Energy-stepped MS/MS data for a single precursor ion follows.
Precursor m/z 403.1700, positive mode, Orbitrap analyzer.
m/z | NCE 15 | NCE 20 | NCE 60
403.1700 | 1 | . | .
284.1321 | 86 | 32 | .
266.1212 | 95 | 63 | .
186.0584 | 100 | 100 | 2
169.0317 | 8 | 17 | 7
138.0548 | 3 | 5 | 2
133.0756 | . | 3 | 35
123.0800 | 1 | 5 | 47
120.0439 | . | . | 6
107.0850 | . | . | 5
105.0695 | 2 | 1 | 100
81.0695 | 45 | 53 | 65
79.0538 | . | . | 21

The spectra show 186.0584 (C8H12NO2S+) as the strongest signal at low energy, with 105.0695 (C8H9+) taking its place at high energy.
adduct: [M+H]+
fragments: 284.1321 C14H22NO3S+; 266.1212 C14H20NO2S+; 186.0584 C8H12NO2S+; 169.0317 C8H9O2S+; 105.0695 C8H9+; 81.0695 C6H9+; 79.0538 C6H7+
formula: C21H26N2O4S
smiles: Cc1ccc(C)c(S(=O)(=O)NC2CCCC(OC(=O)Nc3ccccc3)C2)c1
